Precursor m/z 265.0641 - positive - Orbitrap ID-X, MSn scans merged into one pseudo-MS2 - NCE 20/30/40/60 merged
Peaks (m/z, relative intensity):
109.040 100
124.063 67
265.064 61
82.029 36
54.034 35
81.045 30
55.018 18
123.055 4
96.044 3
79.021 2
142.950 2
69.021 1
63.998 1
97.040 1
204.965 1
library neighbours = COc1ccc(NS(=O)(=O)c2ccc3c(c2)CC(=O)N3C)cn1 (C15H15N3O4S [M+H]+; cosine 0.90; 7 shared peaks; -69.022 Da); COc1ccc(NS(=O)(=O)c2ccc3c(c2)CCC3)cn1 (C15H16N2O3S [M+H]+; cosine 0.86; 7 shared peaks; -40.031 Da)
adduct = [M+H]+
formula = C12H12N2O3S
precursor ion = C12H13N2O3S+
fragments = 124.063 C6H8N2O+, 123.055 C6H7N2O+, 109.040 C5H5N2O+, 81.045 C4H5N2+
smiles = COc1ccc(NS(=O)(=O)c2ccccc2)cn1
